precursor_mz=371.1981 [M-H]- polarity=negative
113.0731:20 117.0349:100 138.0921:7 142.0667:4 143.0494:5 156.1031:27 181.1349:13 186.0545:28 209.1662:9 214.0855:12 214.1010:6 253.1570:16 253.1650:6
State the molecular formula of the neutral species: C21H28N2O4
Determine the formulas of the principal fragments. 186.0545 C11H8NO2-, 156.1031 C8H14NO2-, 117.0349 C8H5O-
Assign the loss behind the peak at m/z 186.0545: C10H19NO2
In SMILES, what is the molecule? C(=O)(Cc1ccccc1)N1CCCC1C(=O)N1CCCC(CCC(=O)O)C1
MS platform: Bruker timsTOF Pro 2
Energy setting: 60 eV
CCS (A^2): 196.6
